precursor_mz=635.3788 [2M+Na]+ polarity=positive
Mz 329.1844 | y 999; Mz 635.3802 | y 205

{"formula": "C17H26N2O3", "fragments": "329.1844 C17H26N2NaO3+", "instrument": "Bruker timsTOF Pro 2", "collision_energy": "20 eV", "ccs": "252.9"}
